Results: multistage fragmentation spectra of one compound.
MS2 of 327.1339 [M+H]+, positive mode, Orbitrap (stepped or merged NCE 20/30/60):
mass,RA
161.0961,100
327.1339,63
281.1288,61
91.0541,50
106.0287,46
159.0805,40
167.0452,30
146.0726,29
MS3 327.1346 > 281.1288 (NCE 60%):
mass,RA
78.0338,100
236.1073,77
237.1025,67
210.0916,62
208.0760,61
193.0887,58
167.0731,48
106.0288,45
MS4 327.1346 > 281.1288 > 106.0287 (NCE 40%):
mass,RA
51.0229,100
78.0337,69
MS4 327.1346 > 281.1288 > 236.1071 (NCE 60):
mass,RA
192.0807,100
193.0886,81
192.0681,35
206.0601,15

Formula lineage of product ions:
C18H19N2O4+ -(CH2O2)-> C17H17N2O2+ -(C11H13NO)-> C6H4NO+
C18H19N2O4+ -(CH2O2)-> C17H17N2O2+ -(CH3NO)-> C16H14NO+
1. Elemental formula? C18H18N2O4
2. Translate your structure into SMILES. COc1ccc(C(NC(=O)c2cc(C(=O)O)ccn2)C2CC2)cc1
